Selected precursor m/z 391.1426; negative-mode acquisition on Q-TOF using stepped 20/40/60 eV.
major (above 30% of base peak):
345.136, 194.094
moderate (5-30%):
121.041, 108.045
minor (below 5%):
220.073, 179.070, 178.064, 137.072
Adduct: [M+HCOO]-
Formula: C17H19FN4O3
Fragments: 345.136 C17H18FN4O3-, 220.073 C10H10N3O3-, 194.094 C9H12N3O2-, 121.041 C6H5N2O-, 108.045 C6H6NO-
Neutral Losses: CH2O2 (formic acid from the adduct) to 345.136
Rdbe: 10
Smiles: COc1ccc(CNC(=O)CNC(=O)NCc2ccc(F)cc2)cn1
